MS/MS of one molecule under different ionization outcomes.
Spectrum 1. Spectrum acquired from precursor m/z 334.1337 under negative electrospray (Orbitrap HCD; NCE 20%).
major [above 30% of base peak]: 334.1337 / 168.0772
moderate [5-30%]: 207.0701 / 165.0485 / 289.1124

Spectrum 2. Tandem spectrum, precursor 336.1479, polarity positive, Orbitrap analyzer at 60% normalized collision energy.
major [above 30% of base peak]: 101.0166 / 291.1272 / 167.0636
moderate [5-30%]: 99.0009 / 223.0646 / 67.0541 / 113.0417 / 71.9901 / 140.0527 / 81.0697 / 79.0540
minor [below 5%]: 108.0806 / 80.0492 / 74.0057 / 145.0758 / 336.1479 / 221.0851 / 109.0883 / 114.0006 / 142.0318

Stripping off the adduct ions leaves 335.1410 from 334.1337 as [M-H]-, 335.1406 from 336.1479 as [M+H]+.
{"formula": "C15H21N5O2S", "fragments": "from the [M+H]+ precursor, 291.1272 C14H19N4OS+; 223.0646 C9H11N4OS+; 80.0492 C5H6N+; 67.0541 C5H7+", "smiles": "NC(=O)C1(O)CCN(c2nn3cc(C4CCCC4)nc3s2)CC1"}
